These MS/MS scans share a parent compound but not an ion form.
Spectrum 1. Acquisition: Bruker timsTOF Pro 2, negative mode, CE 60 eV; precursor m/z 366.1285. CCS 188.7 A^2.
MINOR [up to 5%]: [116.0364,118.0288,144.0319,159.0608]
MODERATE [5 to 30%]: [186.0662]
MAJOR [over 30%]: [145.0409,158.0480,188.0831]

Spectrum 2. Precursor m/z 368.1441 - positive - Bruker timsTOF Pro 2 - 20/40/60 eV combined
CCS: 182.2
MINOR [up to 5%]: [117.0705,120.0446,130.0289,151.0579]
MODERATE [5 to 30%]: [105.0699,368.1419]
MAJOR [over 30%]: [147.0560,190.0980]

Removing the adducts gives 367.1358 from 366.1285 as [M-H]-, 367.1368 from 368.1441 as [M+H]+.
formula	C20H21N3O2S
fragments	from the [M+H]+ precursor, 190.0980 C10H12N3O+; 151.0579 C9H11S+; 147.0560 C8H7N2O+; 105.0699 C8H9+
smiles	CN(Cc1nc2ccccc2c(=O)[nH]1)C(=O)CSCCc1ccccc1
